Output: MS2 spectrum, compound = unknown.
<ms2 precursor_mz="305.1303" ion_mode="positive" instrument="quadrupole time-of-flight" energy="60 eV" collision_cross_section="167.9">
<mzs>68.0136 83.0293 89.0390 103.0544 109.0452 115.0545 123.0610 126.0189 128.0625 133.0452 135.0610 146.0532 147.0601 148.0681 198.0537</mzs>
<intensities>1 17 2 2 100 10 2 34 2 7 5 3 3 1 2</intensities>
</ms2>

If [M+H]+ is correct, the neutral compound is 305.1303 - 1.0073 = 304.1230 Da.
Mass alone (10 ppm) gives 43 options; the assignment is C16H17FN2O3, error +2.3 ppm, RDBE 9.
Product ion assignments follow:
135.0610 C9H8F+, loss of C7H10N2O3
133.0452 C9H6F+, loss of C7H12N2O3
126.0189 C5H4NO3+, loss of C11H14FN
115.0545 C9H7+, loss of C7H11FN2O3
109.0452 C7H6F+, loss of C9H12N2O3; fluorobenzyl
Explained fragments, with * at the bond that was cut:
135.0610 *CC(*)Cc1ccc(F)cc1
133.0452 *CC(*)Cc1ccc(F)cc1
126.0189 *C(=O)c1cc(CO)on1
109.0452 *Cc1ccc(F)cc1
This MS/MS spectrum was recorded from O=C(c1cc(CO)on1)N1CCCC1Cc1ccc(F)cc1, which has the formula C16H17FN2O3.
